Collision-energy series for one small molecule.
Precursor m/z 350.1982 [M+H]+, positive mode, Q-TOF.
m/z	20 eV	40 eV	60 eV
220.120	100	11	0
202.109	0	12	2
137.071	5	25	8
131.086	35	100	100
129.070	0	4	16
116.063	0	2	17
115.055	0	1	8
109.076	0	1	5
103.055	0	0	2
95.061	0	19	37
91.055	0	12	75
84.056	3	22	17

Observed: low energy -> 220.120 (C10H14N5O+) base peak; high energy -> 131.086 (C10H11+) base peak.
Question: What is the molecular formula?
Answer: C20H23N5O
Question: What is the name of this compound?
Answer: 3-(1-methyl-1H-pyrazol-5-yl)-N-[1-(1,2,3,4-tetrahydronaphthalen-1-yl)-1H-pyrazol-5-yl]propanamide
Question: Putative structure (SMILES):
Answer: Cn1nccc1CCC(=O)Nc1ccnn1C1CCCc2ccccc21
